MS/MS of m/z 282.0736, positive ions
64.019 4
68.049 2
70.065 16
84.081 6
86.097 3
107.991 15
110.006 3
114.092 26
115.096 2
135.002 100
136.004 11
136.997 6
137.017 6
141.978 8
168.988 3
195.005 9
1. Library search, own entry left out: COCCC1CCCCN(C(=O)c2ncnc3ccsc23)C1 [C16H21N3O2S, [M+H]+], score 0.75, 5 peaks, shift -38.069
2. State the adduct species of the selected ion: [M+H]+
3. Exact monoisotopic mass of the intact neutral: 281.0657
4. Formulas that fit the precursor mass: C12H7N7O2 (+0.7 ppm), C12H15N3OS2 (+2.4 ppm), C17H12FNS (-4.0 ppm), C10H17FNO3PS (+4.4 ppm); 42 CHNOPSFCl formulas within 10 ppm
5. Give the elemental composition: C12H15N3OS2
6. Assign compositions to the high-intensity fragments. 135.002 C6H3N2S+; 114.092 C6H12NO+; 70.065 C4H8N+
7. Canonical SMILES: c1nc(SCCN2CCOCC2)c2sccc2n1
8. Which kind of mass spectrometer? Bruker timsTOF Pro 2
9. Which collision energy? 60 eV
10. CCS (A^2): 157.9
